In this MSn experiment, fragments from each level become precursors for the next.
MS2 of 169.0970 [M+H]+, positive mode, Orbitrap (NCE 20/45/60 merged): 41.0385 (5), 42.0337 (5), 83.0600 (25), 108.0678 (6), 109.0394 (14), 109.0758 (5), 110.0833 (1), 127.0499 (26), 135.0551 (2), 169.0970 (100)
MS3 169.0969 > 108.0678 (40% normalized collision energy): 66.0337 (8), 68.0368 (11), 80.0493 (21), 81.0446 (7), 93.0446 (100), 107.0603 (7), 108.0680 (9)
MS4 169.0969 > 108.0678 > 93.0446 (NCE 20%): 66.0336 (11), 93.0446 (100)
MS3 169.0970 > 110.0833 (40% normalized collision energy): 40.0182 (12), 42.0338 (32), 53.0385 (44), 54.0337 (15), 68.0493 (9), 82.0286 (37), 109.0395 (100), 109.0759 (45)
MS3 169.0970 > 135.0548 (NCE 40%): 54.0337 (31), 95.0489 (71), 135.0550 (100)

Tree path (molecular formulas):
C8H13N2O2+ -(C2H5O2)-> C6H8N2+ -(CH3)-> C5H5N2+
C8H13N2O2+ -(C2H3O2)-> C6H10N2+
C8H13N2O2+ -(CH6O)-> C7H7N2O+
1. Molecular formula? C8H12N2O2
2. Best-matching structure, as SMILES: Cc1[nH]nc(C(C)C)c1C(=O)O
